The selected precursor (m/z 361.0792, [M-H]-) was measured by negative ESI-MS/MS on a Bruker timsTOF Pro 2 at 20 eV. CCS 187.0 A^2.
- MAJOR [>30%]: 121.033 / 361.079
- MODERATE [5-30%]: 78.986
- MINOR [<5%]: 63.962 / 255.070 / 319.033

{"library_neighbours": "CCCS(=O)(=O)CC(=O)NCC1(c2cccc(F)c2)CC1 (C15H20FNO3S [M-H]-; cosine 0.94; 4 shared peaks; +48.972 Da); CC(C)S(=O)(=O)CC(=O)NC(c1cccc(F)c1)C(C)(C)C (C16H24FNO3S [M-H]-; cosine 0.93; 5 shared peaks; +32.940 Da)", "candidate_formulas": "C15H20ClFN2O3S (-0.7 ppm), C10H17ClF6N2O3 (+9.1 ppm), C11H18N6O4S2 (+9.3 ppm); 131 CHNOPSFCl formulas within 10 ppm", "formula": "C15H20ClFN2O3S", "fragments": "121.033 C4H9O2S-; 78.986 CH3O2S-", "smiles": "c1(Cl)cc(N2CCC(NC(=O)CS(=O)(=O)C(C)C)C2)ccc1F"}
